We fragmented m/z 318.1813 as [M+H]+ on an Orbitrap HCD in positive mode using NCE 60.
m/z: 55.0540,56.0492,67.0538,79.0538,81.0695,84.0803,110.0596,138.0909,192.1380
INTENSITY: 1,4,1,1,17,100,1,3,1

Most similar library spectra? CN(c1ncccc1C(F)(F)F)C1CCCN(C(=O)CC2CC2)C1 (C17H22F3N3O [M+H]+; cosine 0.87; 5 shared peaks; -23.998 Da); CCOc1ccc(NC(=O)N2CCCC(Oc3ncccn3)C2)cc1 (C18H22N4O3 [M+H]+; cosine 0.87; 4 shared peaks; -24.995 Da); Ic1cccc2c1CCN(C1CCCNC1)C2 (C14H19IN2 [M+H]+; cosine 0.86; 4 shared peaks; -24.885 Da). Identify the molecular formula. C17H23N3O3. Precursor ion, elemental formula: C17H24N3O3+. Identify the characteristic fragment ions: 84.0803 = tetrahydropyridinium (piperidine type). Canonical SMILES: C1CCC(Oc2cncc(OC)n2)CN1C(=O)C1CC=CCC1.
